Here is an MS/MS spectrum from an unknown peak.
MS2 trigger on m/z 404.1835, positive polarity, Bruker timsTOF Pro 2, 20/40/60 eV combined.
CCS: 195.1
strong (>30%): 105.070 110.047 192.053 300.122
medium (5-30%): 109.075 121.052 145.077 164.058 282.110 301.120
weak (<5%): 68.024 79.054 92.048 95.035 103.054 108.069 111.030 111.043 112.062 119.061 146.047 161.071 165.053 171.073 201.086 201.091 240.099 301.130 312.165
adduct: [M+H]+
neutral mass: 403.1757
precursor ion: C21H22N7O2+
fragments: 300.122 C13H14N7O2+, 282.110 C13H12N7O+, 192.053 C7H6N5O2+, 164.058 C6H6N5O+, 145.077 C9H9N2+, 110.047 C3H4N5+, 109.075 C6H9N2+, 105.070 C8H9+
formula: C21H21N7O2
rdbe: 15
groups: amide, aniline nitrogen, benzene ring
smiles: CC(Nc1ccc(NC(=O)CCc2nc(-c3nnc[nH]3)no2)cc1)c1ccccc1
